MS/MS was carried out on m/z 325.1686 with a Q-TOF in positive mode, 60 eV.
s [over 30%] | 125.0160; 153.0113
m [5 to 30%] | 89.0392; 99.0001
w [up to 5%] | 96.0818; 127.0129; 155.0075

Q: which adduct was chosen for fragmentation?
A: [M+H]+
Q: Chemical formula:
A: C17H25ClN2O2
Q: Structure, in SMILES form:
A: Cc1ccc(C(=O)N2CCC(CO)(NC(C)C)CC2)c(Cl)c1
